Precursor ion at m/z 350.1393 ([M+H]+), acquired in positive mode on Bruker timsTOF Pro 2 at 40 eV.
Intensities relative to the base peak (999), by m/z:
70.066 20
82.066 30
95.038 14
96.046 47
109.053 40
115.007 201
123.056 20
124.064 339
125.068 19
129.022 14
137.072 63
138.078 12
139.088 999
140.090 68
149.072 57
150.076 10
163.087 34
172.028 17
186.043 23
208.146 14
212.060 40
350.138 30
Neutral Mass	349.1306
Fragments	139.088 C7H11N2O+, 115.007 C4H4ClN2+, 96.046 C5H6NO+
Formula	C16H20ClN5O2
Rdbe	9
Groups	amide, aniline nitrogen, pyridine, pyrrolidine, pyrazole, aryl chloride
Smiles	CN(C)c1ncccc1OC1CCN(C(=O)Cn2cc(Cl)cn2)C1
